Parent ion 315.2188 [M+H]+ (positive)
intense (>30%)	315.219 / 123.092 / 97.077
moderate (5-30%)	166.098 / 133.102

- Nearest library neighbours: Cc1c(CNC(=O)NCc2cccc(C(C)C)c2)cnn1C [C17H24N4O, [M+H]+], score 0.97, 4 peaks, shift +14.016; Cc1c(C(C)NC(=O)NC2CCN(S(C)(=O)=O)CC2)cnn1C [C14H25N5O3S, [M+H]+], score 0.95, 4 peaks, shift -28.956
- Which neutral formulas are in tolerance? C10H28ClFN8 (+1.8 ppm), C18H26N4O (+2.7 ppm), C17H31ClN2O (-3.1 ppm), C17H30O5 (+7.0 ppm), C11H23FN10 (+7.7 ppm); 13 CHNOPSFCl formulas within 10 ppm
- Which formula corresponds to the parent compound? C18H26N4O
- How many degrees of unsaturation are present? 8
- What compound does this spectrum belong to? 3-[1-(1,3-dimethyl-1H-pyrazol-4-yl)ethyl]-1-[1-(2,5-dimethylphenyl)ethyl]urea
- Connectivity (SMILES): Cc1ccc(C)c(C(C)NC(=O)NC(C)c2cn(C)nc2C)c1
- Instrument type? Bruker timsTOF Pro 2
- Energy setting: 20 eV
- Collision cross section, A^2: 177.5
